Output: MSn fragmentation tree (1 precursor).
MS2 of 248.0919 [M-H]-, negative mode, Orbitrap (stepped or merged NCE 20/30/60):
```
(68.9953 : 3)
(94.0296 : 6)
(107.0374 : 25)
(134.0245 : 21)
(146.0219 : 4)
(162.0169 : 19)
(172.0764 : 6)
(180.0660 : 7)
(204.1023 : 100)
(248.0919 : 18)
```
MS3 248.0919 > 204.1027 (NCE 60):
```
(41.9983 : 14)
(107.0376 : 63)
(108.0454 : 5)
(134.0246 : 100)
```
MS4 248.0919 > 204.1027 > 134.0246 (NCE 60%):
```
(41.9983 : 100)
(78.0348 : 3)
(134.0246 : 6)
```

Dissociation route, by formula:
C13H14NO4- -(CO2)-> C12H14NO2- -(C5H10)-> C7H4NO2-
Formula	C13H15NO4
Smiles	COc1ccccc1N1CC(C(=O)O)CCC1=O
